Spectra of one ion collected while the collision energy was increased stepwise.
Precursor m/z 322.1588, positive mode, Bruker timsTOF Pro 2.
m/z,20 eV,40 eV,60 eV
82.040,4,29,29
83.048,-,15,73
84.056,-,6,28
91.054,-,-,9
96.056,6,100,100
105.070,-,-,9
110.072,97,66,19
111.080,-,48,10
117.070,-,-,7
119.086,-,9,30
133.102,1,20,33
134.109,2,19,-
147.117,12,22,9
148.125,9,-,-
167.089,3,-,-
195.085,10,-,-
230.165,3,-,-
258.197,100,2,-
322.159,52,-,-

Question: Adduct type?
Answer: [M+H]+
Question: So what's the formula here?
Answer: C16H23N3O2S
Question: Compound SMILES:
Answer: CCn1ncnc1CS(=O)(=O)c1c(C)c(C)c(C)c(C)c1C
Question: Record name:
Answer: 1-ethyl-5-[(2,3,4,5,6-pentamethylbenzenesulfonyl)methyl]-1H-1,2,4-triazole
